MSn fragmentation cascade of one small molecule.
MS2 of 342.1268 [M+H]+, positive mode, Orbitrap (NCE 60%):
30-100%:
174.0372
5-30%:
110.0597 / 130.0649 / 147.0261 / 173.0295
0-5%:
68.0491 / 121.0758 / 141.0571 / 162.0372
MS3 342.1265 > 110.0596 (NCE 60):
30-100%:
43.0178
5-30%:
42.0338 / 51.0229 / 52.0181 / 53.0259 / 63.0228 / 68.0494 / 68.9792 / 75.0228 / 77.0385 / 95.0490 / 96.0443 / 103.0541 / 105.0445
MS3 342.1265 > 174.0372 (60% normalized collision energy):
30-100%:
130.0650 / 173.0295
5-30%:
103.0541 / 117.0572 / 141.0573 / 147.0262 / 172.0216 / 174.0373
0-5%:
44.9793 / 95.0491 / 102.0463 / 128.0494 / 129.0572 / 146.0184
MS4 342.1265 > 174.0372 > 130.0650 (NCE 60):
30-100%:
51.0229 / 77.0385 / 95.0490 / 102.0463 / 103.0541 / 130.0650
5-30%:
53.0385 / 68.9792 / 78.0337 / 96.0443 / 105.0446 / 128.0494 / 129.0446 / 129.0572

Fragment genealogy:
C18H20N3O2S+ -(C12H12N2OS)-> C6H8NO+
C18H20N3O2S+ -(C8H12N2O2)-> C10H8NS+ -(CS)-> C9H8N+
1. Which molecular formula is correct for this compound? C18H19N3O2S
2. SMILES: Cc1noc(C)c1CCC(=O)NCc1cccnc1-c1cccs1
